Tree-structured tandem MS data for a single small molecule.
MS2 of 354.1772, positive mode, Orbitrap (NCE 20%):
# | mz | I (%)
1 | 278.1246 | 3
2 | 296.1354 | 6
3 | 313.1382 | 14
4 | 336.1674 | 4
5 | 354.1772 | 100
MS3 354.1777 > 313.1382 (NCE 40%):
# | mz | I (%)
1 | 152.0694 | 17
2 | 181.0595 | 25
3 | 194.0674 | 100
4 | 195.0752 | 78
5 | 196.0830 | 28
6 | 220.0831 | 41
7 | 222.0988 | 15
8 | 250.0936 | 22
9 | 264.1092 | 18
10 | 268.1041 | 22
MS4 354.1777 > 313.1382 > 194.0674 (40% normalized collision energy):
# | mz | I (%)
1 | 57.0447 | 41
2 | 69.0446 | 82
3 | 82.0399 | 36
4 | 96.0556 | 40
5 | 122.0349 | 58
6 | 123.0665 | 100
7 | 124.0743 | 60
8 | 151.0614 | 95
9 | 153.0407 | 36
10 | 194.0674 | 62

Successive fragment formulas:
C15H24N5O5+ -(C3H5)-> C12H19N5O5+ -(C5H11O3)-> C7H8N5O2+
Q: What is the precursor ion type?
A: [M+H]+
Q: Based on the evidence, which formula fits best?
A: C15H23N5O5
Q: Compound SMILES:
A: C=CCOCC(O)Cn1c(NCC(C)O)nc2c1c(=O)[nH]c(=O)n2C
